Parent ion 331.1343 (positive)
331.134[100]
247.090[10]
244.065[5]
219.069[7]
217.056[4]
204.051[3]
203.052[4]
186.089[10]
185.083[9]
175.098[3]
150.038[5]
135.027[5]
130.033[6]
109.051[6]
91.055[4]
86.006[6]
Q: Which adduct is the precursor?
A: [M+H]+
Q: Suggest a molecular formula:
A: C15H18N6OS
Q: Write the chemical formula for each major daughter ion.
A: 247.090 C13H15N2OS+; 244.065 C11H10N5S+; 86.006 C3H4NS+
Q: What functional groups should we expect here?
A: morpholine, thiazole
Q: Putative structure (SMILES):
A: Cc1cc(-c2csc(N3CCOCC3)n2)c(C)n1-c1ncn[nH]1
Q: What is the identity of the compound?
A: 4-{4-[2,5-dimethyl-1-(1H-1,2,4-triazol-5-yl)-1H-pyrrol-3-yl]-1,3-thiazol-2-yl}morpholine
Q: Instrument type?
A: Bruker timsTOF Pro 2
Q: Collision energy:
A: stepped 20/40/60 eV
Q: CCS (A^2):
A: 182.1
